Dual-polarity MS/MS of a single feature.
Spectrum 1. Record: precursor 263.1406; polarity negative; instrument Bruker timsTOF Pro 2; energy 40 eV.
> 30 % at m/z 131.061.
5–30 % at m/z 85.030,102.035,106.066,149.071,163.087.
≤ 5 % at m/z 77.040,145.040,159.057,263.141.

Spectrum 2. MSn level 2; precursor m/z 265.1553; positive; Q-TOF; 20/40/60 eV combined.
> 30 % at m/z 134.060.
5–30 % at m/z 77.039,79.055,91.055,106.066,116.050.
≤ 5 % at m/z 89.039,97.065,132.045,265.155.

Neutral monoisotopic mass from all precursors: 264.1479 from 263.1406 as [M-H]-, 264.1480 from 265.1553 as [M+H]+.
- Neutral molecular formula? C14H20N2O3
- Annotate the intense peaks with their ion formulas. from the [M-H]- precursor, 163.087 C9H11N2O-, 149.071 C8H9N2O-, 131.061 C8H7N2-, 106.066 C7H8N-, 102.035 C7H4N-
- Which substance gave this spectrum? N-[(3-hydroxy-2-methyloxolan-3-yl)methyl]-2-(methylamino)benzamide
- Which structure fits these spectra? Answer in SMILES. c1(C(=O)NCC2(O)CCOC2C)ccccc1NC
